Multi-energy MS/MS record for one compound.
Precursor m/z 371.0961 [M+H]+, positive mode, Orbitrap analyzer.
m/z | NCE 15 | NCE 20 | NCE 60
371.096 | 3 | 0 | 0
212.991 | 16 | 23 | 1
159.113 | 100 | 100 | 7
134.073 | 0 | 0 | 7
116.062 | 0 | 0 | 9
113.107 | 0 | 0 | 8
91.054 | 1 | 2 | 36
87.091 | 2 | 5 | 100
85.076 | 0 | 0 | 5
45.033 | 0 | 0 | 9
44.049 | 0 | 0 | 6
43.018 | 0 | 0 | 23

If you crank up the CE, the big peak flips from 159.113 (C7H15N2O2+) to 87.091 (C4H11N2+).
Best-fit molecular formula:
C16H23BrN2O3
Assigned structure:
CC(O)C(=O)N1CCN(C(C)(CO)c2ccc(Br)cc2)CC1
